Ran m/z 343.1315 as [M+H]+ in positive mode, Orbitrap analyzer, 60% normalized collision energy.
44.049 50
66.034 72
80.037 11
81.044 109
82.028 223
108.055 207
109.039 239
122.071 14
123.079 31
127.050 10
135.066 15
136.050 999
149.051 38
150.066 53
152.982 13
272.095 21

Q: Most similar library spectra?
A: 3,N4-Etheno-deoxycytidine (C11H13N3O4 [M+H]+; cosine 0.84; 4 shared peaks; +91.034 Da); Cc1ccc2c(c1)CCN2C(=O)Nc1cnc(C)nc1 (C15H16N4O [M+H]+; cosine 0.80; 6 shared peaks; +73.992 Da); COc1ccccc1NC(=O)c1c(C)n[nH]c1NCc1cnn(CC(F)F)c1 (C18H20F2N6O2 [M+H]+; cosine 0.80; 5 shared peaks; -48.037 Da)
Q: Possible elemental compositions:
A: C18H18F4O2 (-0.2 ppm), C16H15FN6O2 (+0.5 ppm), C15H22N2O5S (-2.1 ppm); 37 CHNOPSFCl formulas within 5 ppm
Q: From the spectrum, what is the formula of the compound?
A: C16H15FN6O2
Q: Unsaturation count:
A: 12
Q: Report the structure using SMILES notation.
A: CNC(=O)CN(C)c1ncncc1-c1nc(-c2ccccc2F)no1
